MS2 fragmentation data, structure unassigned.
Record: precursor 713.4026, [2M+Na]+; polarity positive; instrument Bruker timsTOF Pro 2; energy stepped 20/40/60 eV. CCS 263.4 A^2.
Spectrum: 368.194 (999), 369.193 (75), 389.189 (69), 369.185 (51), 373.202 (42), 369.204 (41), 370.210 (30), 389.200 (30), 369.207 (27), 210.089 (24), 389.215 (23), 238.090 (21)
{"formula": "C19H27N3O3", "rdbe": "8", "smiles": "CCOc1cc(C)ccc1CNC(=O)N1CC2CCCC2(C(N)=O)C1"}
